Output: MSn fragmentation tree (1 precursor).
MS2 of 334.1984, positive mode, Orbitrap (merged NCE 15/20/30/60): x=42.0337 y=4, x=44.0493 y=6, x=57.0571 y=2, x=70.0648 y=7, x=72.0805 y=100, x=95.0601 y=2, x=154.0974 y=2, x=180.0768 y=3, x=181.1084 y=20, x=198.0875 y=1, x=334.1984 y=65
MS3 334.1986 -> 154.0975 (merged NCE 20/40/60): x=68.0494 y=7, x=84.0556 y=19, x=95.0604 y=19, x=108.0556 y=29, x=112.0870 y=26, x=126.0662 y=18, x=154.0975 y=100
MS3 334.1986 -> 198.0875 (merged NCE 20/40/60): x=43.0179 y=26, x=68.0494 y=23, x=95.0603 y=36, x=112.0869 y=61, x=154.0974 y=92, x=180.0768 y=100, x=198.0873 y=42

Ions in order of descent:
C15H24N7O2+ -(C8H12N4O)-> C7H12N3O+
Adduct	[M+H]+
Formula	C15H23N7O2
Smiles	Cc1nc(C2CCN(C(=O)Nc3cnn(CCN(C)C)c3)C2)no1
